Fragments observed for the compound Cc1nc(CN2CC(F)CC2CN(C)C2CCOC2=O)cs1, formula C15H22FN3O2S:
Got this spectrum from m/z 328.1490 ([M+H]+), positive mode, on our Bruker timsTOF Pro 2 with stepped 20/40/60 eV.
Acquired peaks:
Masse 328.149, Int. 0.376 [C15H23FN3O2S+]
Masse 215.083, Int. 0.058
Masse 213.086, Int. 1.000 [C10H14FN2S+]
Masse 193.080, Int. 0.024
Masse 112.022, Int. 0.807 [C5H6NS+]
Masse 70.995, Int. 0.191
CCS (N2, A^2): 169.9
